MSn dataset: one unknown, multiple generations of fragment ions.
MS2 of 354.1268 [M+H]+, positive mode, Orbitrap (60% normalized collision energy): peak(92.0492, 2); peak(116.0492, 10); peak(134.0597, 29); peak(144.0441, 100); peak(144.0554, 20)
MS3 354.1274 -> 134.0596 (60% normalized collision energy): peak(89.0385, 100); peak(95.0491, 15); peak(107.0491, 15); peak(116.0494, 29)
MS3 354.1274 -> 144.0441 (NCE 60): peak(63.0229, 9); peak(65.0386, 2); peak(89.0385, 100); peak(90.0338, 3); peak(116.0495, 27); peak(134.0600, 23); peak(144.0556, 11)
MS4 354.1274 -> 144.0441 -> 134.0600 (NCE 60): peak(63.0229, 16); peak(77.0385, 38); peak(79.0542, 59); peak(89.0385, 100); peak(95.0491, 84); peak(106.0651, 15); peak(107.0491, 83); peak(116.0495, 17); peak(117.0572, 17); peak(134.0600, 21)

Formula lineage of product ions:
C19H20N3O2S+ -(C10H14N2OS)-> C9H6NO+
Question: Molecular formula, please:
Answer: C19H19N3O2S
Question: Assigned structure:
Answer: O=C(Cc1ccsc1)NC1CCN(C(=O)c2ccc3cc[nH]c3c2)C1
